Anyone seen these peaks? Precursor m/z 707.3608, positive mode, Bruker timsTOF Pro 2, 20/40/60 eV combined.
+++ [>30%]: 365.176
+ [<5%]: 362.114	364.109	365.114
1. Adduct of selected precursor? [2M+Na]+
2. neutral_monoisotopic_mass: 342.1856
3. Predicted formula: C19H23FN4O
